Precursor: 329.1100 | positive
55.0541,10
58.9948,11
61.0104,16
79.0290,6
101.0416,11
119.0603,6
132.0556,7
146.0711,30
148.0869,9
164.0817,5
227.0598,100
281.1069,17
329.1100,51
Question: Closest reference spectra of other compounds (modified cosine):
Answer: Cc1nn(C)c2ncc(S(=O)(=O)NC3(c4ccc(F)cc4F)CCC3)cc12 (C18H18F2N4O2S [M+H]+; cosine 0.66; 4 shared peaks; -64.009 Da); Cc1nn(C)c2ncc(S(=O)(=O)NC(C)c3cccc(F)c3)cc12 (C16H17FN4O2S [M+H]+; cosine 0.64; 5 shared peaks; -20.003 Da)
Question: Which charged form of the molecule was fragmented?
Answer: [M+H-H2O]+
Question: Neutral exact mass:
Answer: 346.1133
Question: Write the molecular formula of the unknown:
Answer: C13H22N4O3S2
Question: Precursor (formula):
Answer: C13H21N4O2S2+
Question: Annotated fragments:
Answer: 281.1069 C12H17N4O2S+, 227.0598 C8H11N4O2S+, 148.0869 C8H10N3+, 146.0711 C8H8N3+, 101.0416 C5H9S+, 61.0104 C2H5S+, 58.9948 C2H3S+, 55.0541 C4H7+
Question: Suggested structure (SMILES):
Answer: CSCC(C)(O)CNc1ccc(S(=O)(=O)NCC2CC2)nn1
Question: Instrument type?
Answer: Orbitrap ID-X, MSn scans merged into one pseudo-MS2
Question: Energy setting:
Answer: merged NCE 20/40/45/60
